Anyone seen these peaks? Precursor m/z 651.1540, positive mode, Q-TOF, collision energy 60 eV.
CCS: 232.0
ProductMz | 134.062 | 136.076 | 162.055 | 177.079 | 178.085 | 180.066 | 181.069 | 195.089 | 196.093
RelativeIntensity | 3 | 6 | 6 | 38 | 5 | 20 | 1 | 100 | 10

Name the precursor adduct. [2M+H]+. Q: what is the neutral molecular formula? C13H15N3O5S. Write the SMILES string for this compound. COc1ccc(CCC(=O)O)cc1NS(=O)(=O)c1cn[nH]c1. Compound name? 3-[4-methoxy-3-(1H-pyrazole-4-sulfonamido)phenyl]propanoic acid.
